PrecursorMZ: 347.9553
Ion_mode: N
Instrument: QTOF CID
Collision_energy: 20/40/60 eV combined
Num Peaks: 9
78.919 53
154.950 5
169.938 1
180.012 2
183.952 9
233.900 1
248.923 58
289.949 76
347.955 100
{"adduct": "[M-H-H2O]-", "formula": "C11H14BrNO6S", "precursor_ion": "C11H11BrNO5S-", "smiles": "C(CO)C(NS(=O)(=O)c1ccc(OC)c(Br)c1)C(=O)O", "name": "(2R)-2-(3-bromo-4-methoxybenzenesulfonamido)-4-hydroxybutanoic acid"}
